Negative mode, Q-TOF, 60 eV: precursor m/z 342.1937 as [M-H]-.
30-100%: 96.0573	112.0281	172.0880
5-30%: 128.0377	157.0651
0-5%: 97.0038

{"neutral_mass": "343.2008", "formula": "C18H25N5O2", "smiles": "CNC(=O)C(CC(C)C)NC(=O)c1ccc(-n2nc(C)nc2C)cc1"}
